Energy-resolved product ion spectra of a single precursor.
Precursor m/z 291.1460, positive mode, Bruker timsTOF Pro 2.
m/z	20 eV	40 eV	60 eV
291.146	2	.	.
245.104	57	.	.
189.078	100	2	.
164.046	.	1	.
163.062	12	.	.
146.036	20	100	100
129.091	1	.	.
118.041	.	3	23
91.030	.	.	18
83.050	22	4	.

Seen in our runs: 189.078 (C9H9N4O+) tops the low-energy scan, 146.036 (C7H4N3O+) tops the high-energy scan.
ADDUCT: [M+H]+
FORMULA: C14H18N4O3
SMILES: CC(NC(=O)c1cc2ncccn2n1)C(C)C(=O)OCC
